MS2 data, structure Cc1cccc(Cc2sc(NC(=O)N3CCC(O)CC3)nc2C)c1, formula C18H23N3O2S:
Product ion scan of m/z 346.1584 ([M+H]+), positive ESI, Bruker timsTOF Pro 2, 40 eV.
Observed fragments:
84.081/191 <C5H10N+>;102.091/82 <C5H12NO+>;105.070/72 <C8H9+>;128.070/58 <C6H10NO2+>;219.095/35 <C12H15N2S+>;245.075/999 <C13H13N2OS+>;247.072/66
Ion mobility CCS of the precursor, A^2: 191.9
